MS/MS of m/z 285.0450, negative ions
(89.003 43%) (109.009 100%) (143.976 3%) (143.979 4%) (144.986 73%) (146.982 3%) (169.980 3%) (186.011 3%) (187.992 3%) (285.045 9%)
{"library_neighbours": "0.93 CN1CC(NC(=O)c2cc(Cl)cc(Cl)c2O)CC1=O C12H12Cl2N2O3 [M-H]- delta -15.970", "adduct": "[M-H]-", "candidate_formulas": "C12H12ClFN2O3 (+0.8 ppm), C14H11N2O3P (+5.4 ppm), C9H6N10S (+8.8 ppm); 48 CHNOPSFCl formulas within 10 ppm", "formula": "C12H12ClFN2O3", "fragments": "144.986 C6H3ClFO-; 143.979 C6H2ClFO-; 109.009 C6H2FO-; 89.003 C6HO-", "smiles": "CN1CCC(NC(=O)c2cc(F)cc(Cl)c2O)C1=O", "name": "3-chloro-5-fluoro-2-hydroxy-N-(1-methyl-2-oxopyrrolidin-3-yl)benzamide", "instrument": "Bruker timsTOF Pro 2", "collision_energy": "40 eV", "ccs": "162.4"}
